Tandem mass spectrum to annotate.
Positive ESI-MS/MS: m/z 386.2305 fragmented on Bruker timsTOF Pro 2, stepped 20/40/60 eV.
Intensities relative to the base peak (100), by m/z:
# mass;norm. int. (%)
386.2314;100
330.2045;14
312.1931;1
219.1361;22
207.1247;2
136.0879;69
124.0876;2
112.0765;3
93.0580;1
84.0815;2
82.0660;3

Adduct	[M+H]+
Formula	C19H27N7O2
Smiles	C1CCN(C(=O)CC)CC1C(=O)Nc1cnn(Cc2nnc3n2CCCC3)c1
